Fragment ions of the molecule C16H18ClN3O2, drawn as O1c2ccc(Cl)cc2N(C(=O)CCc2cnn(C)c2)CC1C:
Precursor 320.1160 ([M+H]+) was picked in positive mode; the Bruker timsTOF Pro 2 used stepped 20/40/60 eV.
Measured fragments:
  Ion m/z       I % annotation
=============================
  95.0606       100   C5H7N2+
 320.1167        43 C16H19ClN3O2+
 149.0842        12
 137.0716        10  C7H9N2O+
 184.0533         7 C9H11ClNO+
 120.0448         6   C7H6NO+
 109.0762         4   C6H9N2+
Ion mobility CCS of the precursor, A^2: 181.2
